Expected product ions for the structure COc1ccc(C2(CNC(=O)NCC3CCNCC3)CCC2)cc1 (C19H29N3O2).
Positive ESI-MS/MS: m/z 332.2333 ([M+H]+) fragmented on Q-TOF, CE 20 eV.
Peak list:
98.097	3	C6H12N+
115.123	2	C6H15N2+
121.064	2	C8H9O+
141.103	100	C7H13N2O+
175.112	61	C12H15O+
185.129	2
192.139	59	C12H18NO+
332.233	16	C19H30N3O2+
